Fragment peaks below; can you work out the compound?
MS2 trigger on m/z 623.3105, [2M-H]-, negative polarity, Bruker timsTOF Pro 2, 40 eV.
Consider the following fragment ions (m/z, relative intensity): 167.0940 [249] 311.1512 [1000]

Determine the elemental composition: C17H20N4O2. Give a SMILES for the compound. O=C(C1Cc2ccccc2C1)N1CCCC(c2nc(=O)[nH][nH]2)C1.
